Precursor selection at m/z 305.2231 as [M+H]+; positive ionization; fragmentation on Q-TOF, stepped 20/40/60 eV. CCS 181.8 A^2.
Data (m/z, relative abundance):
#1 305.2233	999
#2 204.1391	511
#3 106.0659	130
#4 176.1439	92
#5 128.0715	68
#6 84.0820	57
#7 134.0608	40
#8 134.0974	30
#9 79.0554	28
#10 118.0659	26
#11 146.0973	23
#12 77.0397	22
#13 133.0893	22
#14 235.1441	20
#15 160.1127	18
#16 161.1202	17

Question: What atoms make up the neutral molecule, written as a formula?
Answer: C18H28N2O2
Question: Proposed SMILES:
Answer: Cc1c(NC(C)C(C)C)cccc1C(=O)N1CCC(O)CC1
Question: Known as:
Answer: 1-{2-methyl-3-[(3-methylbutan-2-yl)amino]benzoyl}piperidin-4-ol
